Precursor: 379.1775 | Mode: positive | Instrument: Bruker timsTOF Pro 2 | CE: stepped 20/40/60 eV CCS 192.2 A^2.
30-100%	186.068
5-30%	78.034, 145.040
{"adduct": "[M+H]+", "formula": "C21H22N4O3", "precursor_ion": "C21H23N4O3+", "rdbe": "13", "groups": "ester; amide; benzene ring; pyridine; pyrazole", "smiles": "CCOC(=O)C(Cc1ccccc1)NC(=O)c1cnn(-c2ccccn2)c1C"}
